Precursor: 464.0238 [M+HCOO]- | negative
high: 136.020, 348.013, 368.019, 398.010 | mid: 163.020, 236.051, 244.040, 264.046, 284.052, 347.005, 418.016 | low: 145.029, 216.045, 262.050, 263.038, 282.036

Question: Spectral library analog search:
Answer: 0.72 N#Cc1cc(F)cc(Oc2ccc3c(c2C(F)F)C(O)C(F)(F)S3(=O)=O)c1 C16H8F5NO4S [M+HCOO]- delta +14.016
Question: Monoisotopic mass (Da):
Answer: 419.0251
Question: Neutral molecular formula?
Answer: C17H10F5NO4S
Question: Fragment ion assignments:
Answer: 284.052 C16H8F2NO2-; 163.020 C9H4FO2-; 136.020 C7H3FNO-
Question: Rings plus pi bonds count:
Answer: 11
Question: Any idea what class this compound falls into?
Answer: Organic oxygen compounds > Organooxygen compounds > Ethers
Question: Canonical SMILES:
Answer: N#Cc1cc(F)cc(Oc2ccc(S(=O)(=O)C(F)F)c3c2CC(F)(F)C3O)c1
Question: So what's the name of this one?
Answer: (Rac)-PT2399
Question: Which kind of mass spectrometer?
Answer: Orbitrap ID-X
Question: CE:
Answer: NCE 15/20/60 merged
